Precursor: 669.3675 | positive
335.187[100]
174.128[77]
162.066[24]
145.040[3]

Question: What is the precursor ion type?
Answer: [2M+H]+
Question: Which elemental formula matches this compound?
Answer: C20H22N4O
Question: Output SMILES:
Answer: CC(Nc1cc(=O)n2ccccc2n1)c1cccc(N2CCCC2)c1
Question: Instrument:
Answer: Bruker timsTOF Pro 2
Question: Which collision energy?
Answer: stepped 20/40/60 eV
Question: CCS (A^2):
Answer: 249.2
